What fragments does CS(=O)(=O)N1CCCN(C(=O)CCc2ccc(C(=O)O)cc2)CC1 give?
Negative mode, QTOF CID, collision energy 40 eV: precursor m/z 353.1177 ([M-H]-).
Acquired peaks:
63.9619:57.3(O2S-) 76.9687:6.9(CHO2S-) 78.9853:54.7(CH3O2S-) 93.9956:16.6(CH4NO2S-) 104.0619:3.4(C8H8-) 120.0136:100.0(C3H6NO2S-) 131.0482:6.3(C9H7O-) 148.0780:60.7(C9H10NO-) 151.0569:38.5 177.0638:6.0 177.0680:4.2 177.0721:7.7 231.1499:71.3(C14H19N2O-) 275.1385:17.6(C15H19N2O3-)
Ion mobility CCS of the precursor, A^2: 187.3
